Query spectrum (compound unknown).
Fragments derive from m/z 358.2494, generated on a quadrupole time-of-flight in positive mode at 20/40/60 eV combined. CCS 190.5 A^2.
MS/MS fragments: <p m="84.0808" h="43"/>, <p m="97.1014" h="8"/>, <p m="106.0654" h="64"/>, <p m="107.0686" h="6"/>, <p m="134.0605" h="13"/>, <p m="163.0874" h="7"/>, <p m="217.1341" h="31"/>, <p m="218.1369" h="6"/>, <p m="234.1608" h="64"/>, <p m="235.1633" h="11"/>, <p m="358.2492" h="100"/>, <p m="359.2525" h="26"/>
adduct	[M+H]+
fragments	234.1608 C13H20N3O+; 217.1341 C13H17N2O+; 163.0874 C9H11N2O+; 134.0605 C8H8NO+; 106.0654 C7H8N+; 97.1014 C7H13+; 84.0808 C5H10N+
diagnostic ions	84.0808 = tetrahydropyridinium (piperidine type)
formula	C21H31N3O2
groups	amide; pyridine; piperidine
smiles	CCc1cccnc1C(=O)N1CCCC(NC(=O)CC2CCCCC2)C1
